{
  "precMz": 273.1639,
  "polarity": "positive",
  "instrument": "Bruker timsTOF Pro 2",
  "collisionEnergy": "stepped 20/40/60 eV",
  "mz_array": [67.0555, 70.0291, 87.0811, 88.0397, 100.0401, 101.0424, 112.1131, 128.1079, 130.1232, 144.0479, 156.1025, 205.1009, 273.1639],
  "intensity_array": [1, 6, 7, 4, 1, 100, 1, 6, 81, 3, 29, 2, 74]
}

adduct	[M+H]+
formula	C13H24N2O2S
smiles	CCC1(C)CN(C(=O)NCC2CCCS2)CCO1
